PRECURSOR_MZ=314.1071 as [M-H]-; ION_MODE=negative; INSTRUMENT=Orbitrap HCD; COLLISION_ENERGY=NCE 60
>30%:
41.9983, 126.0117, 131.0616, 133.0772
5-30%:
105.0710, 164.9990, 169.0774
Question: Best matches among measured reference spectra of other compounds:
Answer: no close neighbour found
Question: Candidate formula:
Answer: C17H18ClN3O
Question: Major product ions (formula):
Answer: 133.0772 C8H9N2-, 131.0616 C8H7N2-, 126.0117 C6H5ClN-
Question: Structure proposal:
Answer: CC(=NNC(=O)C(C)Nc1cccc(Cl)c1)c1ccccc1
